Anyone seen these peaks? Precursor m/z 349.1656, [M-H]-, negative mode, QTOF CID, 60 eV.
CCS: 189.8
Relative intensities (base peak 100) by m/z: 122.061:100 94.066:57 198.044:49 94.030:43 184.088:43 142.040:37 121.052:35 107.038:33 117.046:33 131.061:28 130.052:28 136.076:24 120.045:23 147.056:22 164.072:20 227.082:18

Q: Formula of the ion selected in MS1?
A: C20H21N4O2-
Q: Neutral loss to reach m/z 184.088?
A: C9H11NO2
Q: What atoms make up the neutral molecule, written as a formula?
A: C20H22N4O2
Q: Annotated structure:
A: CCc1cc(C(=O)N2CCCC2c2nc3ccccc3n2C)cc(=O)[nH]1
